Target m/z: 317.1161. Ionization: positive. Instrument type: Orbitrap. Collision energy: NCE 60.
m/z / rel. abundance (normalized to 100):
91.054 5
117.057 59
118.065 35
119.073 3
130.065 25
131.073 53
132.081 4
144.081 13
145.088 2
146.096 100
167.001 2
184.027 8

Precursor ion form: [M+H]+. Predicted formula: C16H17ClN4O. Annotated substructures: amide; aniline nitrogen; pyridine; piperidine; aryl chloride. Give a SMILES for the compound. NC(=O)c1cnc(N2CCC(c3ccccn3)CC2)c(Cl)c1.
